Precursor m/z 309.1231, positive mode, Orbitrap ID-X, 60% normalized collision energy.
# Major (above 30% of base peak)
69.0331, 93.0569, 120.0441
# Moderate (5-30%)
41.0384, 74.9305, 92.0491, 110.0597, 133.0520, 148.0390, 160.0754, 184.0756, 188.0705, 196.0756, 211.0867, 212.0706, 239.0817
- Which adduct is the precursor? [M+H]+
- Deduce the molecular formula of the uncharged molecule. C18H16N2O3
- Best-matching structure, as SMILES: Cc1ccc2c(c1)NC(=O)c1cc(NC(=O)C3CC3)ccc1O2
